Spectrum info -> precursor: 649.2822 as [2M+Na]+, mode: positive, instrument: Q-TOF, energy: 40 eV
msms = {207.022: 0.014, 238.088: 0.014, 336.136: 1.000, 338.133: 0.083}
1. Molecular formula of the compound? C14H23N3O3S
2. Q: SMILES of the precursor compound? Cc1cc(NC(=O)C(C)SCC(=O)NC(C)C(C)C)no1
